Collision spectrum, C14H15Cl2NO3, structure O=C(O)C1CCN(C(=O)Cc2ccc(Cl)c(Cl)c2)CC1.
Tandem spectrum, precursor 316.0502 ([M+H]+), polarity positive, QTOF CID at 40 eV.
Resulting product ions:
Mass = 158.9769 112.0761 84.0809 130.0868 94.0652 122.9996
Relative = 1.00 0.73 0.50 0.40 0.08 0.02
ann = [C7H5Cl2+] [C6H10NO+] [C5H10N+] [C6H12NO2+] [C6H8N+] [C7H4Cl+]
